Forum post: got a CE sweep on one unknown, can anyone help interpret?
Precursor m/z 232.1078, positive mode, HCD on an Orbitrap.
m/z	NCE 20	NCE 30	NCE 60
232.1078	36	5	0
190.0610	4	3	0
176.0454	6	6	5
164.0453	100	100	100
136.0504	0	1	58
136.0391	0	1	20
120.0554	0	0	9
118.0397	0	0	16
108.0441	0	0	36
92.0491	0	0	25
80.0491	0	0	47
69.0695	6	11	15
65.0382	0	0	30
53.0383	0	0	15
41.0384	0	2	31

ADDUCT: [M+H]+
FORMULA: C12H13N3O2
SMILES: CC(C1CC1)n1ncc2cc(C(=O)O)cnc21
